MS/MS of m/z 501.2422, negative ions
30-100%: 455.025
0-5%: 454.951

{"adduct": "[M+Cl]-", "formula": "C30H34N4O", "rdbe": "16", "instrument": "Orbitrap ID-X", "collision_energy": "NCE 20%"}
